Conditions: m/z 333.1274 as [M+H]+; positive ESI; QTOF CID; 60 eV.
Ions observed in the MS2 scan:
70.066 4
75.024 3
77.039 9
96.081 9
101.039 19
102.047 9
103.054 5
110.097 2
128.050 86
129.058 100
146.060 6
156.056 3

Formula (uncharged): C17H20N2O3S. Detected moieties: sulfonamide, benzene ring, pyridine, pyrrolidine. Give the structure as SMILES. O=S(=O)(c1cccc2ccncc12)N1CCCC1C1CCCO1.
